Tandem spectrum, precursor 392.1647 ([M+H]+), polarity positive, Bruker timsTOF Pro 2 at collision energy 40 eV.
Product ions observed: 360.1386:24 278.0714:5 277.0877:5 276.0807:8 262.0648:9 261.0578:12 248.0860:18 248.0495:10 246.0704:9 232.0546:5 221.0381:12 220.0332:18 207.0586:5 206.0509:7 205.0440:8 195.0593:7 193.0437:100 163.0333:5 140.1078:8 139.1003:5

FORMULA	C19H25N3O4S
SMILES	COCc1nc(OC)c2c(C)c(C(=O)N3CCOC4(CCCC4)C3)sc2n1
NAME	9-[4-methoxy-2-(methoxymethyl)-5-methylthieno[2,3-d]pyrimidine-6-carbonyl]-6-oxa-9-azaspiro[4.5]decane
